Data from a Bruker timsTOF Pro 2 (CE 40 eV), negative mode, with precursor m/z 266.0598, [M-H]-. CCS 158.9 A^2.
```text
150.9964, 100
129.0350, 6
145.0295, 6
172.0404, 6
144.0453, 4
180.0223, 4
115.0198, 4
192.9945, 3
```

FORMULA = C13H14ClNO3
FRAGMENTS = 150.9964 C8H4ClO-, 145.0295 C9H5O2-, 129.0350 C9H5O-
SMILES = CC(C)(O)CNC(=O)c1ccc(Cl)c2occc12
